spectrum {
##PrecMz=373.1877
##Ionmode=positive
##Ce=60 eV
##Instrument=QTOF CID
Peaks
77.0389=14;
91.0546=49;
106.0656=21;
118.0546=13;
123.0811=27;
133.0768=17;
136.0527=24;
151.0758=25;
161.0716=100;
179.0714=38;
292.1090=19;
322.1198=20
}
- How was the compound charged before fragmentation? [M+H]+
- What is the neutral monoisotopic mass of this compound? 372.1798
- Candidate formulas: C19H24N4O4 (+1.8 ppm), C15H26FN6O2P (-9.3 ppm), C17H31F3OS2 (+9.6 ppm), C17H29F4O2P (-10.0 ppm); 73 CHNOPSFCl formulas within 10 ppm
- Molecular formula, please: C19H24N4O4
- Note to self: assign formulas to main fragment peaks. 179.0714 C10H11O3+; 161.0716 C9H9N2O+; 91.0546 C7H7+
- Telltale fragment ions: 77.0389 = phenyl
- What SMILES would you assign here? COc1cc(C(=O)NCC2CCn3ncc(C(N)=O)c3C2)cc(OC)c1C
